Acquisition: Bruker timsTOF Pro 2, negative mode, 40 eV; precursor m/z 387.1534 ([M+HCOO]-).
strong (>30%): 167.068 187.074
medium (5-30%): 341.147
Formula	C17H21F3N2O2
Neutral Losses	CH2O2 (formic acid from the adduct) to 341.147
Rdbe	7
Smiles	CC(C)(CNC(=O)C1CCNC(=O)C1)c1ccc(C(F)(F)F)cc1
